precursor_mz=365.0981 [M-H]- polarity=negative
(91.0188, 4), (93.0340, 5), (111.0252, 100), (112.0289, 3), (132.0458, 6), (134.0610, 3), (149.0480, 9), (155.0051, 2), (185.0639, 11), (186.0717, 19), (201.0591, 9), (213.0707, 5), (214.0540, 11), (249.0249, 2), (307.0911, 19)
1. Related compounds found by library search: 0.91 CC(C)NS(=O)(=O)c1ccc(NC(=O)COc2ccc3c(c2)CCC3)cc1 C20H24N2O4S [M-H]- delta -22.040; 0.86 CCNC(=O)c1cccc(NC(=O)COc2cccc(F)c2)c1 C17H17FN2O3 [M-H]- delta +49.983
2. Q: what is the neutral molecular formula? C17H19FN2O4S
3. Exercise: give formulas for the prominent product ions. 307.0911 C15H16FN2O2S-; 149.0480 C8H7NO2-; 134.0610 C8H8NO-; 132.0458 C8H6NO-; 111.0252 C6H4FO-; 93.0340 C6H5O-; 91.0188 C6H3O-
4. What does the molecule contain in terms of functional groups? amide; sulfonamide; benzene ring; aryl fluoride
5. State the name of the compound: 2-(3-fluorophenoxy)-N-{4-[(propan-2-yl)sulfamoyl]phenyl}acetamide
6. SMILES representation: CC(C)NS(=O)(=O)c1ccc(NC(=O)COc2cccc(F)c2)cc1
7. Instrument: Bruker timsTOF Pro 2
8. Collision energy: 40 eV
9. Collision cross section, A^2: 189.6
